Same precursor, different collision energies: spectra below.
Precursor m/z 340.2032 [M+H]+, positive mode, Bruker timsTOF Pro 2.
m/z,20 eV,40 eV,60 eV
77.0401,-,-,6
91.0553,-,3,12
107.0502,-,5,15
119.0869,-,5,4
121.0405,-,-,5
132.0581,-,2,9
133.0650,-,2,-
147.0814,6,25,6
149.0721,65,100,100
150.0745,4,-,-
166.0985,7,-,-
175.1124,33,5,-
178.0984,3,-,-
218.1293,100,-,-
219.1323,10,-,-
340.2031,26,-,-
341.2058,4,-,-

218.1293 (C12H16N3O+) rules the low-energy spectrum, and 149.0721 (C8H9N2O+) rules the high-energy one.
1. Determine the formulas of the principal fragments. 218.1293 C12H16N3O+, 175.1124 C12H15O+, 149.0721 C8H9N2O+, 147.0814 C10H11O+, 107.0502 C7H7O+, 91.0553 C7H7+
2. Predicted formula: C20H25N3O2
3. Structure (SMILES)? CCOc1ccc(C2CCCN2C(=O)c2[nH]nc3c2CCCC3)cc1
4. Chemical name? 3-[2-(4-ethoxyphenyl)pyrrolidine-1-carbonyl]-4,5,6,7-tetrahydro-2H-indazole
